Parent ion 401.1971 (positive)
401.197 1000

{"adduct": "[M+H]+", "formula": "C24H24N4O2", "instrument": "Orbitrap ID-X", "collision_energy": "NCE 20"}
